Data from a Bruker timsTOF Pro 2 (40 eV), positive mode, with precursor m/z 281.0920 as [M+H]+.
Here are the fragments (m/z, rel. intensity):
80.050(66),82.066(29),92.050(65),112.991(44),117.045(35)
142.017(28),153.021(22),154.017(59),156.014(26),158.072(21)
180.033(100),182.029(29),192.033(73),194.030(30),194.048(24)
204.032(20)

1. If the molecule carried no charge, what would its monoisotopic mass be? 280.0839
2. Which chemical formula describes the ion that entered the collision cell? C11H14ClN6O+
3. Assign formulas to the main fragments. 194.048 C9H9ClN3+; 192.033 C9H7ClN3+; 180.033 C8H7ClN3+; 154.017 C6H5ClN3+; 142.017 C5H5ClN3+; 112.991 C4H2ClN2+; 82.066 C5H8N+; 80.050 C5H6N+
4. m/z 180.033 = C8H7ClN3+
5. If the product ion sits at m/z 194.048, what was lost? C2H5N3O
6. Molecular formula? C11H13ClN6O
7. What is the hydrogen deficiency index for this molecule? 8
8. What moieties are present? methoxy; aniline nitrogen; pyrrolidine; pyrimidine; aryl chloride
9. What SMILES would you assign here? COC1CN(c2ncc(Cl)cn2)CC1c1c[nH]nn1
